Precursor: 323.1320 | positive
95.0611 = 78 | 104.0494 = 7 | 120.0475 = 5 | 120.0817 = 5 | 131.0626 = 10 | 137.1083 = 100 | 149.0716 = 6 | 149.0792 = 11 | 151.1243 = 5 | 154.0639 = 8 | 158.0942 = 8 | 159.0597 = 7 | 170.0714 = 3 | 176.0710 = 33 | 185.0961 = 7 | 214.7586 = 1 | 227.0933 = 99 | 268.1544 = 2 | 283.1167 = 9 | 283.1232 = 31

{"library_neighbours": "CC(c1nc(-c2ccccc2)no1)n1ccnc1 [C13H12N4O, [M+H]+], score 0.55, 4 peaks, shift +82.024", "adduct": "[M+H]+", "neutral_mass": "322.1241", "formula": "C15H16F2N4O2", "precursor_ion": "C15H17F2N4O2+", "fragments": "283.1167 C15H15N4O2+, 176.0710 C10H10NO2+, 170.0714 C10H8N3+, 104.0494 C7H6N+", "groups": "amide; benzene ring; pyrazole", "smiles": "CCC(=O)Nc1cccc(C(=O)Nc2c(C(F)F)n[nH]c2C)c1", "name": "N-[3-(difluoromethyl)-5-methyl-1H-pyrazol-4-yl]-3-propanamidobenzamide", "instrument": "Bruker timsTOF Pro 2", "collision_energy": "20/40/60 eV combined", "ccs": "193.5"}
